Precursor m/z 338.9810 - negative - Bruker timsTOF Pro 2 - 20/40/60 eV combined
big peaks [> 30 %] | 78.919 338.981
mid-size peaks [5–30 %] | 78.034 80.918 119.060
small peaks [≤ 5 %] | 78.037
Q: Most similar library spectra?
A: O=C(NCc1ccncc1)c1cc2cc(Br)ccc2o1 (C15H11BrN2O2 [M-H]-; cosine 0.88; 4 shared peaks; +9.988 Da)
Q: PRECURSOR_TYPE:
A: [M-H]-
Q: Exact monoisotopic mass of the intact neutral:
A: 339.9881
Q: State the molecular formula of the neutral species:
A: C13H13BrN2O2S
Q: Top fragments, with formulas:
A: 119.060 C7H7N2-; 78.919 Br-; 78.034 C5H4N-
Q: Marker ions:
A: 78.919 = bromide
Q: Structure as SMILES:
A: CC(NS(=O)(=O)c1ccccc1Br)c1ccncc1
